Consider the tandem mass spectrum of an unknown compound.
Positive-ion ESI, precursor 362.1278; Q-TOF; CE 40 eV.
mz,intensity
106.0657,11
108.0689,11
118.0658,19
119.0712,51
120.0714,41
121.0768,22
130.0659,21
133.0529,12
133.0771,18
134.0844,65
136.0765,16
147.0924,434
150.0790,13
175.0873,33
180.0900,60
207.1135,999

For [M+H]+ the neutral molecule weighs 362.1278 - 1.0073 = 361.1205.
formula_candidates=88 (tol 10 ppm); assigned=C18H20ClN3O3; error=+3.3 ppm; rdbe=10
Formulas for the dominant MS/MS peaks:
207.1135 C11H15N2O2+, loss of C7H6ClNO
175.0873 C10H11N2O+, loss of C8H10ClNO2
147.0924 C9H11N2+, loss of C9H10ClNO3
134.0844 C8H10N2+, loss of C10H11ClNO3
Pieces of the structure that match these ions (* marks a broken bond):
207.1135 *C(C)Nc1ccc(NC(=O)COC)cc1
175.0873 *CC(=O)Nc1ccc(NC(*)C)cc1
134.0844 *Nc1ccc(NC(*)C)cc1
Structure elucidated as COCC(=O)Nc1ccc(NC(C)C(=O)Nc2ccccc2Cl)cc1; its formula is C18H20ClN3O3.
